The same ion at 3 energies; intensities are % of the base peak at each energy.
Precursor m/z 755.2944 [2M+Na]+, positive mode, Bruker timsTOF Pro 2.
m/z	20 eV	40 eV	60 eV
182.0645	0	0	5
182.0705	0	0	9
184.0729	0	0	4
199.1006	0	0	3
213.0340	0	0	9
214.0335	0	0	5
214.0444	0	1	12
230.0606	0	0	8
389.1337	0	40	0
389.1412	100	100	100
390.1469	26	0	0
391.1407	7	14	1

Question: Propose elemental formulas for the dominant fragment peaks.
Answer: 389.1412 C20H22N4NaOS+
Question: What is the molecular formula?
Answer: C20H22N4OS
Question: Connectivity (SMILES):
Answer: c1cccc(-n2c(C)nnc2SC(C(=O)Nc2ccccc2)C(C)C)c1
